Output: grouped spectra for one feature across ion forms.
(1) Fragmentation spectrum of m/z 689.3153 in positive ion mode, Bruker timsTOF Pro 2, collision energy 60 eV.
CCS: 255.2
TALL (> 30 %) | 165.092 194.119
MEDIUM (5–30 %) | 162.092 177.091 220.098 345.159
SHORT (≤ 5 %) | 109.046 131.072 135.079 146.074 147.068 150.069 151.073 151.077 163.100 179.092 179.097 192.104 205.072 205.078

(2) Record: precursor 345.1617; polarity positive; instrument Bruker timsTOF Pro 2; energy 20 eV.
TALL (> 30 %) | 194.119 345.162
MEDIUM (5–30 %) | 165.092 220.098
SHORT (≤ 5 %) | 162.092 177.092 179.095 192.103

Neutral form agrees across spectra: 344.1540 from 689.3153 as [2M+H]+, 344.1544 from 345.1617 as [M+H]+.
1. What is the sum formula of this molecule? C19H21FN2O3
2. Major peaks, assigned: from the [M+H]+ precursor, 220.098 C12H14NO3+, 165.092 C10H13O2+
3. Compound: N-[(3-fluorophenyl)methyl]-6,7-dimethoxy-1,2,3,4-tetrahydroisoquinoline-2-carboxamide
4. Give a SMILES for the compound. COc1cc2c(cc1OC)CN(C(=O)NCc1cccc(F)c1)CC2
